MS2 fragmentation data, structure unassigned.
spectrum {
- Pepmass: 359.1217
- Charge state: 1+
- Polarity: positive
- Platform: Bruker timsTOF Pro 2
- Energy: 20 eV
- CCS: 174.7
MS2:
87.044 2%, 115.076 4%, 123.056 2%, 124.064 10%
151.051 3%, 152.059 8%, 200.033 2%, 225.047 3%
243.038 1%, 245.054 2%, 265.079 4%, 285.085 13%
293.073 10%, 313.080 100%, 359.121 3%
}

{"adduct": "[M+H]+", "neutral_losses": "C2H6O (ethanol) to 313.080; C3H6O2 (C3H6O2 (methyl acetate or propionic acid)) to 285.085", "formula": "C16H17F3N2O4", "rdbe": "8", "groups": "benzene ring; trifluoromethyl", "smiles": "CCOC1(c2nnc(COc3ccccc3C(F)(F)F)o2)CCOC1"}
